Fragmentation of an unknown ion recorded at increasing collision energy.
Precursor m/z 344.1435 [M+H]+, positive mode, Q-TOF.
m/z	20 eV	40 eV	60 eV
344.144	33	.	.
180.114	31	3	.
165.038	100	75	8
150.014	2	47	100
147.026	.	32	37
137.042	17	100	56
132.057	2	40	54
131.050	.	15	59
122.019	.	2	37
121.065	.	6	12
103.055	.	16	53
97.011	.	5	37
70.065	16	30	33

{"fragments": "180.114 C9H14N3O+, 165.038 C9H9OS+, 147.026 C9H7S+, 137.042 C8H9S+, 132.057 C7H6N3+, 122.019 C7H6S+, 121.065 C8H9O+, 97.011 C5H5S+", "formula": "C18H21N3O2S", "smiles": "Cc1ccc(C2CC2C(=O)N2CCCC2c2noc(C3CC3)n2)s1"}
